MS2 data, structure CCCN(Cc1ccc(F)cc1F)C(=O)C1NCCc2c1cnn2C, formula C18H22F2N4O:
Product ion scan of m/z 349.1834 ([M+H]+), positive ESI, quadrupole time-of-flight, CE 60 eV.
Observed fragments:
Intense:
109.077,136.088
Moderate:
127.037 [C7H5F2+]
CCS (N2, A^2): 182.9
